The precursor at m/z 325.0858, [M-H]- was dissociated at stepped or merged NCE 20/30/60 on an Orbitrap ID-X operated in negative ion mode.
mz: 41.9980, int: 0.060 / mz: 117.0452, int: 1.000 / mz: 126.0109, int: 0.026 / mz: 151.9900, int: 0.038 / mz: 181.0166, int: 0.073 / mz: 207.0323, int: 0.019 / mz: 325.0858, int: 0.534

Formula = C17H15ClN4O
Smiles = O=C(Nc1cccc(Cl)c1)N1CC(n2cnc3ccccc32)C1
